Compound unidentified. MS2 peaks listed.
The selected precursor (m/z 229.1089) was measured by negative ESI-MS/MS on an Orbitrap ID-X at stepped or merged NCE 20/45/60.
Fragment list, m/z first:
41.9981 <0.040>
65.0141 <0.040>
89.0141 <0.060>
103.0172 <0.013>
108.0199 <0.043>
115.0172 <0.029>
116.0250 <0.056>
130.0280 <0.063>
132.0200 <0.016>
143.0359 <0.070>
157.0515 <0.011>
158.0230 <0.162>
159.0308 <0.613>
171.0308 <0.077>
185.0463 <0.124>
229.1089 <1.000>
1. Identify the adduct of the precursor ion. [M-H]-
2. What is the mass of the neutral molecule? 230.1168
3. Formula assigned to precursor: C12H13N4O-
4. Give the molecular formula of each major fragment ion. 185.0463 C9H5N4O-; 171.0308 C8H3N4O-; 159.0308 C7H3N4O-; 158.0230 C7H2N4O-; 143.0359 C7H3N4-; 130.0280 C6H2N4-; 41.9981 CNO-
5. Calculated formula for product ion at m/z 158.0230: C7H2N4O-
6. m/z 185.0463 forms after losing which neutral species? C3H8
7. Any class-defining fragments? 41.9981 = cyanate
8. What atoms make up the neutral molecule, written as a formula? C12H14N4O
9. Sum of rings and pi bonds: 8
10. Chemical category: Organoheterocyclic compounds / Imidazopyrazines
11. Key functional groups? imidazole, alkyne
12. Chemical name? Tirasemtiv
13. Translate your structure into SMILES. C#Cc1cnc2[nH]c(=O)n(C(CC)CC)c2n1
